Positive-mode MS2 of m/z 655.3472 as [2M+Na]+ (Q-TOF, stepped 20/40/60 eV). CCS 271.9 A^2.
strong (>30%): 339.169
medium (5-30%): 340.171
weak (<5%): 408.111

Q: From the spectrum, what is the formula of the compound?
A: C18H24N2O3
Q: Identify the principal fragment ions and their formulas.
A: 339.169 C18H24N2NaO3+
